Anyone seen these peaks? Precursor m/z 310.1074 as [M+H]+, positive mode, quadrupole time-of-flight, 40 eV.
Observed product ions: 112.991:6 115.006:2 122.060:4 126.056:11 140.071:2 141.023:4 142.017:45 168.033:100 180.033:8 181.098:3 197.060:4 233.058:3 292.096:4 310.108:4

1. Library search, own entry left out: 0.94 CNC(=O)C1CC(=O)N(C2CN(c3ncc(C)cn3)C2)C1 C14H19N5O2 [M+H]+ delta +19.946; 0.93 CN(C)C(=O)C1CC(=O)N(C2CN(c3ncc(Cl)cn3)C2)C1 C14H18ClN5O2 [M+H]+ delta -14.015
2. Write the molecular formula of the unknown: C13H16ClN5O2
3. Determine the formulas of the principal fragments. 168.033 C7H7ClN3+, 142.017 C5H5ClN3+, 126.056 C6H8NO2+
4. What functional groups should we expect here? amide, lactam, pyrimidine, aryl chloride
5. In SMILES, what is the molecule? CNC(=O)C1CC(=O)N(C2CN(c3ncc(Cl)cn3)C2)C1
